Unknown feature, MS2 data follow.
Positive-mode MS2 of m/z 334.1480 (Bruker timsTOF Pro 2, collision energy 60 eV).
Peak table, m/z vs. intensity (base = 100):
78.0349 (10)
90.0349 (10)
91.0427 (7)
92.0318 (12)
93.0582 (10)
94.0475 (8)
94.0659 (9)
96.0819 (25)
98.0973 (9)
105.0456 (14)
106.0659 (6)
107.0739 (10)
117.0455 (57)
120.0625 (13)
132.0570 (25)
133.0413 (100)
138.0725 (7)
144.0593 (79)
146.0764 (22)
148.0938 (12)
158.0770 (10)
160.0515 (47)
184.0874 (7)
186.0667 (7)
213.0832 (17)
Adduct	[M+H]+
Formula	C16H17F2N5O
Smiles	FC(F)CN1CCC(c2nc(-c3ccn4cncc4c3)no2)CC1
